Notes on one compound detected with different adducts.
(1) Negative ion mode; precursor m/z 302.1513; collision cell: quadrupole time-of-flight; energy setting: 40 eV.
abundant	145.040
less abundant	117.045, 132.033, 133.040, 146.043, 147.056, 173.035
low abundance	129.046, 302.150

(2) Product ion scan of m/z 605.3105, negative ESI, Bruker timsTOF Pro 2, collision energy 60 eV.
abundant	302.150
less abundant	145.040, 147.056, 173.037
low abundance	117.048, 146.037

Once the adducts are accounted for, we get 303.1586 from 302.1513 as [M-H]-; 303.1589 from 605.3105 as [2M-H]-.
Q: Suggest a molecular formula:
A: C16H21N3O3
Q: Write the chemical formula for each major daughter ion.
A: from the [2M-H]- precursor, 302.150 C16H20N3O3-, 173.037 C9H5N2O2-, 147.056 C8H7N2O-, 145.040 C8H5N2O-
Q: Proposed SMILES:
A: O=C(Cn1c(=O)[nH]c2ccccc21)NC1CCC(CO)CC1
